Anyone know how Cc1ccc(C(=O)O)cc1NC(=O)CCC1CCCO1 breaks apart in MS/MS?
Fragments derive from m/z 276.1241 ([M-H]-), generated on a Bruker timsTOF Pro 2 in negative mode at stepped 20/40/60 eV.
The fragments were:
(106.0663,78);(125.0617,13);(132.0452,5);(142.0867,3);(162.0925,3);(190.0881,22);(202.1242,20);(214.1233,2);
(232.1347,80);(276.1249,100)
